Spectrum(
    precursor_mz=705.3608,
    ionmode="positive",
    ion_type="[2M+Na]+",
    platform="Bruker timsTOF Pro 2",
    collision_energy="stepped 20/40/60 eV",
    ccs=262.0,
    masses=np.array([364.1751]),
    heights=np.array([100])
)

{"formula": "C18H23N5O2", "precursor_ion": "C36H46N10NaO4+", "fragments": "364.1751 C18H23N5NaO2+"}
